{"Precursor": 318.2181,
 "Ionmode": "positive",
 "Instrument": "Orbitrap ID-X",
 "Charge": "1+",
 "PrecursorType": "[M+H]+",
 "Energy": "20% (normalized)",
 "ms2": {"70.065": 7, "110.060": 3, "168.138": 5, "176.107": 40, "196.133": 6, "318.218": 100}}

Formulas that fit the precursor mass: C18H27N3O2 (+1.6 ppm), C16H32NO3P (-3.6 ppm), C17H32ClNO2 (-4.2 ppm); 7 CHNOPSFCl formulas within 5 ppm. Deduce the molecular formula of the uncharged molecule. C18H27N3O2. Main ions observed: 176.107 C11H14NO+, 110.060 C6H8NO+, 70.065 C4H8N+. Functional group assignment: amide, pyridine. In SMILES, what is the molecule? CCc1nc(C(C)C)ccc1C(=O)N1CCCN(C(C)=O)CC1.
